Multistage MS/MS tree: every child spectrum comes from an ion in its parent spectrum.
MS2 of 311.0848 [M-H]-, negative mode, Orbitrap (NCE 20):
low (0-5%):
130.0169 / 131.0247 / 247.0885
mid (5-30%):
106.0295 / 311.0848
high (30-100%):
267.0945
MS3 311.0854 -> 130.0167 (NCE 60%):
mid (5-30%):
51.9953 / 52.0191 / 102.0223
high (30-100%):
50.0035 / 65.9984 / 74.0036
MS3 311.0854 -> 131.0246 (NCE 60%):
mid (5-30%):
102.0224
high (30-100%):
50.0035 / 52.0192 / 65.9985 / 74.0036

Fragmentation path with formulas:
C14H13F2N2O4- -(C7H11F2O3)-> C7H2N2O-
C14H13F2N2O4- -(C7H10F2O3)-> C7H3N2O-
Question: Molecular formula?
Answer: C14H14F2N2O4
Question: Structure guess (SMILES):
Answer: C(F)(F)C(C)(CC=C)NC(=O)c1cc2occ(C(=O)O)c2[nH]1
